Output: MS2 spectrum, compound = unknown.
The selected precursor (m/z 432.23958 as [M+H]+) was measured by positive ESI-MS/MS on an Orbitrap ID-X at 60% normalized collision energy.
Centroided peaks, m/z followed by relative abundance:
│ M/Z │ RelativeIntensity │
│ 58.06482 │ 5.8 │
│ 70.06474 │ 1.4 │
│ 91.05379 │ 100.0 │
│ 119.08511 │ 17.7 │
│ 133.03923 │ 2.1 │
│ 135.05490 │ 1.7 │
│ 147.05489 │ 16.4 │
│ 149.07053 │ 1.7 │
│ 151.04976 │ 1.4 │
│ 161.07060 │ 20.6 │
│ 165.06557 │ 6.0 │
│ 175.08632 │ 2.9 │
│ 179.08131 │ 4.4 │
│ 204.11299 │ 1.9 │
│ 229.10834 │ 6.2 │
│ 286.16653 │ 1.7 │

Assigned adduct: [M+H]+. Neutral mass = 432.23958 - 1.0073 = 431.2323 Da.
Of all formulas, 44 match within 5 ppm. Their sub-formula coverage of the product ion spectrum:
C16H31FN9O2P +0.2 ppm, 97%
C25H29N5O2 +0.4 ppm, 100%
C22H30FN5O3 -2.2 ppm, 100%
C23H34N3O3P -3.4 ppm, 97%
C24H34ClN3O2 -3.8 ppm, 97%
Result: C25H29N5O2 (+0.4 ppm, RDBE 14). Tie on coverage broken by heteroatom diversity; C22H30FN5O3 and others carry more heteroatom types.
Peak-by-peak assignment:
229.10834 C12H13N4O+, loss of C13H17NO
119.08511 C9H11+, loss of C16H19N5O2
91.05379 C7H7+, loss of C18H23N5O2; benzyl/tropylium
58.06482 C3H8N+, loss of C22H22N4O2
Each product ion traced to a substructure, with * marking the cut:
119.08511 *C(CC)c1ccccc1
91.05379 *C(*)c1ccccc1
So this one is 1-{4-[3-(3-CYCLOPROPYL-1,2,4-OXADIAZOL-5-YL)PYRIDIN-2-YL]-1,4-DIAZEPAN-1-YL}-2-PHENYLBUTAN-1-ONE, C25H29N5O2, with SMILES CCC(C(=O)N1CCCN(c2ncccc2-c2nc(C3CC3)no2)CC1)c1ccccc1.
